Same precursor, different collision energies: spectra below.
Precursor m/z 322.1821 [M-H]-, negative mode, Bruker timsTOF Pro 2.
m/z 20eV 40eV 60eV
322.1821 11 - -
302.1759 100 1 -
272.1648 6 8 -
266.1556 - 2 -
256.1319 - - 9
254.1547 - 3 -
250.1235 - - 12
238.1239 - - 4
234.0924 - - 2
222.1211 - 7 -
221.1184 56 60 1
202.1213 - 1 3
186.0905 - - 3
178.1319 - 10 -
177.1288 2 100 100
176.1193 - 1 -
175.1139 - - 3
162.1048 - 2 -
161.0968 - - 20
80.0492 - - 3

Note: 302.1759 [C18H24NO3-] is the top peak at low CE, replaced by 177.1288 [C12H17O-] once the energy is high.
Q: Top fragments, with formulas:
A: 302.1759 C18H24NO3-; 250.1235 C17H16NO-; 177.1288 C12H17O-; 161.0968 C11H13O-
Q: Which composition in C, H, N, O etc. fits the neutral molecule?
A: C18H26FNO3
Q: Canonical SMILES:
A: CC(C)c1cc(C(=O)N2CC(F)CC2CO)c(O)c(C(C)C)c1
